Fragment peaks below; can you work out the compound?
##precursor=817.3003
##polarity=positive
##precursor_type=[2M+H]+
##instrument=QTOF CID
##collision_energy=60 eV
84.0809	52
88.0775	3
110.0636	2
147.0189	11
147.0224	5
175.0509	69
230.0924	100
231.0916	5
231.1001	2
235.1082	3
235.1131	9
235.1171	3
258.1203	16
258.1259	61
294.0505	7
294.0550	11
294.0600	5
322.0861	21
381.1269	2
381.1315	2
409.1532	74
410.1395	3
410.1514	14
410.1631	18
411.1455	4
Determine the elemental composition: C18H24N4O5S. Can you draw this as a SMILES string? CCc1noc2ncc(C(=O)N3CCCC(S(=O)(=O)N4CCOCC4)C3)cc12.
